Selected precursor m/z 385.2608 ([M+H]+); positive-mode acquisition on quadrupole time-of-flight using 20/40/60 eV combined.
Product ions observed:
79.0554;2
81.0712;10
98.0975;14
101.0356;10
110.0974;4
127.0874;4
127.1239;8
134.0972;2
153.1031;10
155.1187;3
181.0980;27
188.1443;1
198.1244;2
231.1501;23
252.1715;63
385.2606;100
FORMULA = C22H32N4O2
FRAGMENTS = 252.1715 C13H22N3O2+, 231.1501 C14H19N2O+, 181.0980 C9H13N2O2+, 153.1031 C8H13N2O+, 127.1239 C7H15N2+, 101.0356 C3H5N2O2+, 98.0975 C6H12N+, 81.0712 C6H9+
SMILES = CCC(CNC(=O)N1CC(=O)NC2CCCCC21)N1CCc2ccccc2C1
